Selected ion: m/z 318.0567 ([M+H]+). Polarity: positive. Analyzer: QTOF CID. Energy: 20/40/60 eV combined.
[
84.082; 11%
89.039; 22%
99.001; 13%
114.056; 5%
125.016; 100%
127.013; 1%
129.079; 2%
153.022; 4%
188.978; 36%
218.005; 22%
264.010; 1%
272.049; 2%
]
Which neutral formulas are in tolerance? C10H11N3O9 (-0.3 ppm), C13H16ClNO4S (+1.8 ppm), C11H7N7O5 (-4.6 ppm), C17H5F2N5 (-5.9 ppm), C12H5F2N7O2 (+6.8 ppm); 73 CHNOPSFCl formulas within 10 ppm. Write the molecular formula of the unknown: C13H16ClNO4S. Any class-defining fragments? 125.016 = chlorobenzyl. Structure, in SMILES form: Cc1cc(Cl)ccc1S(=O)(=O)N(CC(=O)O)CC1CC1. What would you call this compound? 2-[N-(cyclopropylmethyl)-4-chloro-2-methylbenzenesulfonamido]acetic acid.
